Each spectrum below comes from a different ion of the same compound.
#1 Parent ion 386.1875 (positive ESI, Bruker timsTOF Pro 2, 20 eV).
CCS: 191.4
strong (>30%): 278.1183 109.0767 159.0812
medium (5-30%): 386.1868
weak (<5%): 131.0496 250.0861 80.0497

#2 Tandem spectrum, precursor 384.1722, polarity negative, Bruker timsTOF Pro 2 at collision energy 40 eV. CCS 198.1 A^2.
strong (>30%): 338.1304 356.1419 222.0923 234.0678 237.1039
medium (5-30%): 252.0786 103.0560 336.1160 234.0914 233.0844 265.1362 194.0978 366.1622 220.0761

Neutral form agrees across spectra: 385.1802 from 386.1875 as [M+H]+; 385.1795 from 384.1722 as [M-H]-.
Formula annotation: C24H23N3O2
Product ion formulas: from the [M+H]+ precursor, 278.1183 C18H16NO2+, 159.0812 C11H11O+, 109.0767 C6H9N2+
What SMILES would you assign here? O=C(Nc1ccccc1C(=O)NCc1cccnc1)c1ccc(C2CCC2)cc1
